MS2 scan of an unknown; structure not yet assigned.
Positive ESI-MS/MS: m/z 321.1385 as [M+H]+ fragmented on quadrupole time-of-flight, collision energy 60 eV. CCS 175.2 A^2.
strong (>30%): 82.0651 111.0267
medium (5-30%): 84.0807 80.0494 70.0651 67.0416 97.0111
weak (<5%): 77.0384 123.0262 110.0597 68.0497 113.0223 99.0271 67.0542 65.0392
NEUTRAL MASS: 320.1307
PRECURSOR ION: C15H21N4O2S+
FRAGMENTS: 111.0267 C6H7S+, 84.0807 C5H10N+, 82.0651 C5H8N+
FORMULA: C15H20N4O2S
SMILES: Cc1nc(C2CCCN2CC(=O)NCCc2ccsc2)no1
